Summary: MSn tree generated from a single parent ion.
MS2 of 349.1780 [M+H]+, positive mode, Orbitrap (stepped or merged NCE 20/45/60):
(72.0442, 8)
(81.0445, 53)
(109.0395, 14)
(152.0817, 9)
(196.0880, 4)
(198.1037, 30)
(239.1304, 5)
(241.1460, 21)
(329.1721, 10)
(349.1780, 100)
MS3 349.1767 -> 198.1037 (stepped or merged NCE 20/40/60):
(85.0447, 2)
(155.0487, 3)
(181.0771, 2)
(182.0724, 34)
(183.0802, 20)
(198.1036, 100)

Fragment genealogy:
C16H22FN6O2+ -(C7H9N3O)-> C9H13FN3O+
formula: C16H21FN6O2
smiles: c1ccnn1CC(=O)N1CCN(c2nc(C(C)C)c(F)c(=O)[nH]2)CC1
